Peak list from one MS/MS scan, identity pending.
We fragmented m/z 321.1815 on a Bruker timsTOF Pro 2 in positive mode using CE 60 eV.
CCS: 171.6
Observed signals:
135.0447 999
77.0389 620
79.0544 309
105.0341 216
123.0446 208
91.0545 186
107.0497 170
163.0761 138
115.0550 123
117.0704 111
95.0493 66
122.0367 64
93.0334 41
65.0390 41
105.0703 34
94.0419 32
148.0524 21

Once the [M+H]+ adduct is accounted for, M = 321.1815 - 1.0073 = 320.1742 Da.
For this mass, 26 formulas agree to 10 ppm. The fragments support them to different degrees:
C17H24N2O4 +1.9 ppm, 99%
C15H21FN6O -5.8 ppm, 58%
C10H21FN8O3 +6.7 ppm, 53%
Second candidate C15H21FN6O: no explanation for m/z 135.0447. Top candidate C17H24N2O4: C8H7O2+.
The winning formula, C17H24N2O4, shows a +1.9 ppm deviation and RDBE 7.
With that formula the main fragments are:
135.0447 C8H7O2+, loss of C9H18N2O2
123.0446 C7H7O2+, loss of C10H18N2O2
105.0341 C7H5O+, loss of C10H20N2O3
79.0544 C6H7+, loss of C11H18N2O4
77.0389 C6H5+, loss of C11H20N2O4; phenyl
Identified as COCC1(C(N)=O)CCCN1Cc1cccc2c1OCCCO2 (molecular formula C17H24N2O4).
